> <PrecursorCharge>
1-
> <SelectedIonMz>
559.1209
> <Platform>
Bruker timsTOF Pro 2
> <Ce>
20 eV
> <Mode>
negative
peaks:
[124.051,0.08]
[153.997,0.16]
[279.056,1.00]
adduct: [2M-H]-
formula: C11H12N4O3S
fragments: 279.056 C11H11N4O3S-, 153.997 C6H4NO2S-, 124.051 C5H6N3O-
smiles: Cc1cc(C(=O)NCCc2nc(C(=O)O)cs2)n[nH]1
